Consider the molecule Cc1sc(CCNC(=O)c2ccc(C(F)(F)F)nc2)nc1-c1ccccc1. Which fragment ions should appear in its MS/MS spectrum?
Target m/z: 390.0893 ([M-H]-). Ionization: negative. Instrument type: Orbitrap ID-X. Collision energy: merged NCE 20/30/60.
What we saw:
[41.9981] 25 [CNO-] / [68.9952] 3 [CF3-] / [146.0216] 11 [C6H3F3N-] / [186.0375] 4 [C11H8NS-] / [188.0532] 16 [C11H10NS-] / [189.0273] 100 / [271.0842] 8 / [344.1135] 7 / [390.0890] 8 [C19H15F3N3OS-]
